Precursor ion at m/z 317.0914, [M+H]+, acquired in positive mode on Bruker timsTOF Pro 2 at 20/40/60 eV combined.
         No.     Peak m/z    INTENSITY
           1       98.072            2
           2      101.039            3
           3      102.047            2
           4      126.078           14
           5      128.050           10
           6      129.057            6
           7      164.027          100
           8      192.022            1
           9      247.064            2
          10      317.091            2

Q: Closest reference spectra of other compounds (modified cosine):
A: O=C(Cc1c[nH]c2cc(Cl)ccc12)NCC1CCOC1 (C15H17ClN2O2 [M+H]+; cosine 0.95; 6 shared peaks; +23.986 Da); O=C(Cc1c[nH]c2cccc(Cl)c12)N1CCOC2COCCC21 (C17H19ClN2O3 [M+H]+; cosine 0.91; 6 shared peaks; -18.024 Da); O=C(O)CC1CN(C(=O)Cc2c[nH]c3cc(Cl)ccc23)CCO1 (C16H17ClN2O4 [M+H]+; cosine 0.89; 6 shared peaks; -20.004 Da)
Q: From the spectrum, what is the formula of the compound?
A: C14H13ClN6O
Q: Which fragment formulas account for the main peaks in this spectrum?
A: 164.027 C9H7ClN+; 129.057 C9H7N+; 128.050 C9H6N+; 126.078 C4H8N5+
Q: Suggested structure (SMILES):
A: O=C(Cc1c[nH]c2cc(Cl)ccc12)NC1(c2nnn[nH]2)CC1
